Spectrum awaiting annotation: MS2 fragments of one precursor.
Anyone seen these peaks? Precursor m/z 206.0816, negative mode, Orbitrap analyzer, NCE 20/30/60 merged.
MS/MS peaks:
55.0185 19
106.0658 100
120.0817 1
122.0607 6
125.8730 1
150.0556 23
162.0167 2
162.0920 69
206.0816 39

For [M-H]- the neutral molecule weighs 206.0816 + 1.0073 = 207.0889.
4 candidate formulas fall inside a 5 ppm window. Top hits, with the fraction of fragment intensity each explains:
C6H14ClN5O +0.9 ppm, 9%
C5H14N5O2P +1.8 ppm, 68%
C9H15F2NS -2.2 ppm, 46%
C11H13NO3 -3.2 ppm, 99%
C11H13NO3 was retained as the molecular formula: -3.2 ppm, RDBE 6, best fragment agreement.
Annotated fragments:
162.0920 C10H12NO-, loss of carbon dioxide (CO2)
150.0556 C8H8NO2-, loss of C3H4O
122.0607 C7H8NO-, loss of C4H4O2
106.0658 C7H8N-, loss of C4H4O3
55.0185 C3H3O-, loss of C8H9NO2
In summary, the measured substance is CCC(=O)Nc1ccc(C)cc1C(=O)O, of composition C11H13NO3.
